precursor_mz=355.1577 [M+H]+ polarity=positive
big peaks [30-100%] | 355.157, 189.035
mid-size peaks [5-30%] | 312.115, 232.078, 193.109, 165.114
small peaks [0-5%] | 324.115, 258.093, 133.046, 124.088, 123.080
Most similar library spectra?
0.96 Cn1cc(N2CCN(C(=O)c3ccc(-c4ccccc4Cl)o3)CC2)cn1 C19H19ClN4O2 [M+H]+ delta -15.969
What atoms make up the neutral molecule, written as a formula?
C19H19FN4O2
Product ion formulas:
312.115 C17H15FN3O2+, 258.093 C15H13FNO2+, 232.078 C13H11FNO2+, 189.035 C11H6FO2+
Functional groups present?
amide; benzene ring; piperazine; furan; pyrazole; aryl fluoride
Please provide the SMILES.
Cn1cc(N2CCN(C(=O)c3ccc(-c4ccccc4F)o3)CC2)cn1
Instrument:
Bruker timsTOF Pro 2
Which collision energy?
20 eV
CCS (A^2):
188.7
